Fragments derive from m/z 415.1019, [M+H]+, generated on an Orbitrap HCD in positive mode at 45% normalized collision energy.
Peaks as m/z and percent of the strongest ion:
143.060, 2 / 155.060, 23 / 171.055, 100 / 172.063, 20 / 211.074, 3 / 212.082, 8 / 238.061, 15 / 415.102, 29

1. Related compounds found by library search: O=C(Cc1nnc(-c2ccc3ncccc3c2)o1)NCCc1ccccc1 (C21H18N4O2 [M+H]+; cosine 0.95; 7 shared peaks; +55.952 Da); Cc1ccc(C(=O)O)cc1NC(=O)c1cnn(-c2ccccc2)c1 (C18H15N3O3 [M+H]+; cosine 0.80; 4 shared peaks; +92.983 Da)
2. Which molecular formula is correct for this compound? C20H13F3N4O3
3. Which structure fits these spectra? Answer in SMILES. O=C(Cc1nnc(-c2ccc3ncccc3c2)o1)Nc1ccc(OC(F)(F)F)cc1
